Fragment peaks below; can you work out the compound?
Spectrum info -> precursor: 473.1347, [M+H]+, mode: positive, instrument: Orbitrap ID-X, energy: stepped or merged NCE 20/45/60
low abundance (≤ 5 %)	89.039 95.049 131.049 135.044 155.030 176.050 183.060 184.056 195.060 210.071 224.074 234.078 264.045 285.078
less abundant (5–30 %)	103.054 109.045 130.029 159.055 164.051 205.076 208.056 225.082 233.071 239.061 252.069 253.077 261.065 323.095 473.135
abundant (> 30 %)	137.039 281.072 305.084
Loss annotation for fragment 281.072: C6H7F3N4
Any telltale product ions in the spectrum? 109.045 = fluorobenzyl
Write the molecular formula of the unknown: C22H16F4N6O2
RDB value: 16
What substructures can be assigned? amide, benzene ring, trifluoromethyl, aryl fluoride
Give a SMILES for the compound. O=C(c1cc(Cc2n[nH]c(=O)c3ccccc23)ccc1F)N1CCn2nc(C(F)(F)F)nc2C1
Identified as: Fluzoparib
